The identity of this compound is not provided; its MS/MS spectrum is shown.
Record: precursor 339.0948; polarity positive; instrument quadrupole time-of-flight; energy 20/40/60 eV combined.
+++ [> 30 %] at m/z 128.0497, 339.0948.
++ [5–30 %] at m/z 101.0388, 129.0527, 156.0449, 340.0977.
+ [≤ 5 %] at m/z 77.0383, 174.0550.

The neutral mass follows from [M+H]+ as 339.0948 - 1.0073 = 338.0875 Da.
101 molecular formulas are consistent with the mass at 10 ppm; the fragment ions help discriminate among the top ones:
C14H10N8O3 -0.2 ppm, 93%
C14H15F5N2S -0.3 ppm, 93%
C16H13F3N2O3 -0.9 ppm, 93%
C13H14N4O7 +3.8 ppm, 93%
Explained-intensity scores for C16H13F3N2O3 and C14H10N8O3 are indistinguishable; the molecular formula is C16H13F3N2O3 (-0.9 ppm, RDBE 10).
The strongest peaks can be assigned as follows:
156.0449 C10H6NO+, loss of C6H8F3NO2
128.0497 C9H6N+, loss of C7H8F3NO3
Possible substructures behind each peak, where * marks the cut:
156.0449 *C(=O)c1ccc2ccccc2n1
128.0497 *c1ccc2ccccc2n1
Match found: C16H13F3N2O3 / FC(F)(F)C1CN(C(=O)c2ccc3ccccc3n2)CC1C(=O)O
